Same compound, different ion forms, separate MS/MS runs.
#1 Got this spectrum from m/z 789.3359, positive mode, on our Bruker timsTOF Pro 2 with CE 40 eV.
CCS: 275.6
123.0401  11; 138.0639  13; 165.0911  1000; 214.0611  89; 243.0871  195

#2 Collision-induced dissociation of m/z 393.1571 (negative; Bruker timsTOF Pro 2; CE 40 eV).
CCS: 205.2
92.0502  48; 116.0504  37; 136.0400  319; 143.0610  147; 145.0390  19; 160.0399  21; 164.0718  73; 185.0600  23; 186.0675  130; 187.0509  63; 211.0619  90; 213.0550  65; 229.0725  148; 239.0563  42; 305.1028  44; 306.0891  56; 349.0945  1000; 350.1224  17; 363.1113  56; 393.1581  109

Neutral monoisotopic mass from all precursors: 394.1643 from 789.3359 as [2M+H]+, 394.1644 from 393.1571 as [M-H]-.
{"formula": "C21H22N4O4", "fragments": "from the [M-H]- precursor, 349.0945 C18H13N4O4-, 229.0725 C11H9N4O2-, 211.0619 C11H7N4O-, 186.0675 C10H8N3O-, 143.0610 C9H7N2-", "smiles": "CCOc1cc(CNC(=O)c2cc(C(N)=O)n(-c3ccccc3)n2)ccc1OC"}
